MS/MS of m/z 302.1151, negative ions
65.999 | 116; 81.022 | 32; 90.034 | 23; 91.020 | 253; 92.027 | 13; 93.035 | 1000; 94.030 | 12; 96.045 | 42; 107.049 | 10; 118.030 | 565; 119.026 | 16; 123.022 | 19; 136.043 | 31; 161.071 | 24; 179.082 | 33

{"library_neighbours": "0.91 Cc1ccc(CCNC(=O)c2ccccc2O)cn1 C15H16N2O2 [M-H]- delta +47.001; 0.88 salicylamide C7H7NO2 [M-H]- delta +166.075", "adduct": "[M-H]-", "candidate_formulas": "C15H17N3O4 (+1.6 ppm), C12H21ClF3NO2 (+3.6 ppm), C7H22ClN7O2S (-6.7 ppm), C10H23F2N3OS2 (-8.9 ppm); 37 CHNOPSFCl formulas within 10 ppm", "formula": "C15H17N3O4", "precursor_ion": "C15H16N3O4-", "fragments": "118.030 C7H4NO-; 96.045 C5H6NO-; 93.035 C6H5O-; 91.020 C6H3O-; 65.999 C3NO-", "groups": "amide, phenol, benzene ring", "smiles": "Cc1noc(C)c1C(=O)NCCNC(=O)c1ccccc1O", "name": "N-{2-[(3,5-dimethyl-1,2-oxazol-4-yl)formamido]ethyl}-2-hydroxybenzamide", "instrument": "Bruker timsTOF Pro 2", "collision_energy": "60 eV", "ccs": "171.3"}
